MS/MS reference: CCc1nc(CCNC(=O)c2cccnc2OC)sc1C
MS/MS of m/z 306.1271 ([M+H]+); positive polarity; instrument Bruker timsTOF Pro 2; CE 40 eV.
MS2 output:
mz = np.array([78.035,80.051,136.040,139.046,154.069])
intensity = np.array([49,25,337,65,999])
annotation = ["C5H4N+","C5H6N+","C7H6NO2+","C7H9NS+","C8H12NS+"]
Ion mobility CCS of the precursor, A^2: 172.1
